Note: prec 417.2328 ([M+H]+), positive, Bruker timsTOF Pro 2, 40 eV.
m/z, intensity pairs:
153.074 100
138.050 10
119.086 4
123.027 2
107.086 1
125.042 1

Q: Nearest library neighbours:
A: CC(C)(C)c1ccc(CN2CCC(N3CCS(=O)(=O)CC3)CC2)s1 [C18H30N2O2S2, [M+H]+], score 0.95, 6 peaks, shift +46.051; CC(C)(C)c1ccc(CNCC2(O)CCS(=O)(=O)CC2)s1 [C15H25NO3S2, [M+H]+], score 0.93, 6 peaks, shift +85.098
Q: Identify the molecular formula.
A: C22H32N4O2S
Q: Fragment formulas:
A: 153.074 C9H13S+, 138.050 C8H10S+
Q: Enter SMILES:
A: CC(C)(C)c1ccc(CN2CCCC(n3ncc(N4CCOCC4)cc3=O)C2)s1
